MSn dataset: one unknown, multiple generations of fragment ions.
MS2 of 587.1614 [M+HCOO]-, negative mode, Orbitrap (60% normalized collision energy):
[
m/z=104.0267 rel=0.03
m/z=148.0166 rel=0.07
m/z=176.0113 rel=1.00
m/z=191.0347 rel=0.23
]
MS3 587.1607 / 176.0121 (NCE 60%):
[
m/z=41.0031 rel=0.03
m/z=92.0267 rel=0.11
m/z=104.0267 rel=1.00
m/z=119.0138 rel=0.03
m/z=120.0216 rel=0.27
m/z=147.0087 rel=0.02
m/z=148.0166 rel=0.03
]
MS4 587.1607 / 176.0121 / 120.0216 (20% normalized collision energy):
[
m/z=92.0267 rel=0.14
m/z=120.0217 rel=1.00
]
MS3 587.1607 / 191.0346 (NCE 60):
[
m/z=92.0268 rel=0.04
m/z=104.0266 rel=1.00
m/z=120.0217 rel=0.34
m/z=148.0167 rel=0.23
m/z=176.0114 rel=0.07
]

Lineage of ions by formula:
C25H31O16-, minus C16H27O12 gives C9H4O4-, minus C2O2 gives C7H4O2-
C25H31O16-, minus C15H24O12 gives C10H7O4-
FORMULA: C24H30O14
CLASS: Coumarin glycosides
SMILES: COc1cc2ccc(=O)oc2cc1OC1OC(COC2OC(C)C(O)C(O)C2O)C(O)C(OC(C)=O)C1O
